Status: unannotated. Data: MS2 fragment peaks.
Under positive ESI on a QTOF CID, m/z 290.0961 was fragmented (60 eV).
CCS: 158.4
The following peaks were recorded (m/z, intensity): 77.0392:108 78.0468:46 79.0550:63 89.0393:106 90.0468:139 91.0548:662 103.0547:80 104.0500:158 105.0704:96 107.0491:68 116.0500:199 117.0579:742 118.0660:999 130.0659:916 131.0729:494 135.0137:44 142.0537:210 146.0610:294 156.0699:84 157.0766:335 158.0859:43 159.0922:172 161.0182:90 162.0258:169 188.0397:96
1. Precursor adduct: [M+H]+
2. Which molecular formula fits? C14H15N3O2S
3. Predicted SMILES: n1ccn(-c2cccc(C)c2)c1S(=O)(=O)CCCC#N
